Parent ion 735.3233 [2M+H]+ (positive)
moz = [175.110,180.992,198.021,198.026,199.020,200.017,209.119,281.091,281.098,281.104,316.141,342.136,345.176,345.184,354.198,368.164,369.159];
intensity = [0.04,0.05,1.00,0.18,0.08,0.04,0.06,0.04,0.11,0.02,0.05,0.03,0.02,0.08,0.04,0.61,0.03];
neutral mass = 367.1566
formula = C17H25N3O4S
fragments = 198.021 C8H8NO3S+
groups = amide; tertiary amine; sulfonamide; benzene ring; morpholine; pyrrolidine
smiles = Cc1c(C(=O)N2CCC(N3CCOCC3)C2C)cccc1S(N)(=O)=O
instrument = Bruker timsTOF Pro 2
collision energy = 60 eV
ccs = 269.2
